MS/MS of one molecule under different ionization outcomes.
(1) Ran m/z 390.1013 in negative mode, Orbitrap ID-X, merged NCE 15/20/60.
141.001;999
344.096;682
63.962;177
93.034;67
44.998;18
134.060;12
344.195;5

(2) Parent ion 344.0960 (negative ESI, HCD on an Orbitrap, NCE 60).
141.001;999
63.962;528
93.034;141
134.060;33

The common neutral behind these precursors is 345.1031 from 390.1013 as [M+HCOO]-; 345.1033 from 344.0960 as [M-H]-.
Give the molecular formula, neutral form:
C18H19NO4S
Determine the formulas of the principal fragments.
from the [M+HCOO]- precursor, 344.096 C18H18NO4S-, 141.001 C6H5O2S-, 63.962 O2S-
Structure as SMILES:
CC(=O)c1cccc(NC(=O)CCCS(=O)(=O)c2ccccc2)c1
Can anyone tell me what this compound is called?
N-(3-acetylphenyl)-4-(benzenesulfonyl)butanamide
